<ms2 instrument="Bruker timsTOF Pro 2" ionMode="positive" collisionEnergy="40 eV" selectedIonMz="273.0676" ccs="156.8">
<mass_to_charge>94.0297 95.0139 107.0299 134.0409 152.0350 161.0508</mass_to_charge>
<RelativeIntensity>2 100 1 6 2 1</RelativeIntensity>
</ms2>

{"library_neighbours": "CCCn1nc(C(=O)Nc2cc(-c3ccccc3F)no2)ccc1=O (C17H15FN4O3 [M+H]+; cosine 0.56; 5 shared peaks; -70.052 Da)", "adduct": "[M+H]+", "formula": "C14H9FN2O3", "fragments": "134.0409 C8H5FN+", "groups": "amide; benzene ring; furan; aryl fluoride", "smiles": "O=C(Nc1cc(-c2ccccc2F)no1)c1ccoc1", "name": "N-[3-(2-fluorophenyl)-1,2-oxazol-5-yl]furan-3-carboxamide"}
